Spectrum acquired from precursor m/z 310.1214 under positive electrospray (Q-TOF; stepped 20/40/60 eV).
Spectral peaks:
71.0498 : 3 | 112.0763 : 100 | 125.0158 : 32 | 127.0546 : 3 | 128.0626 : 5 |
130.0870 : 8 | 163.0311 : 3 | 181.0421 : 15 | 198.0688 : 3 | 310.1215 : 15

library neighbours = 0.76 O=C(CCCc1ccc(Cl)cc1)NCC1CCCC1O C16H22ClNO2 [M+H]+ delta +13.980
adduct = [M+H]+
neutral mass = 309.1132
candidate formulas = C9H20ClN7OS (+0.9 ppm), C16H20ClNO3 (+3.1 ppm), C11H21Cl2N5O (+5.8 ppm), C9H17ClFN7O2 (+8.1 ppm), C8H17FN7O3P (+8.6 ppm); 40 CHNOPSFCl formulas within 10 ppm
formula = C16H20ClNO3
precursor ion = C16H21ClNO3+
diagnostic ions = 125.0158 = chlorobenzyl
rdbe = 7
smiles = OC(=O)CC1CC(NC(=O)CCCc2ccc(Cl)cc2)C1
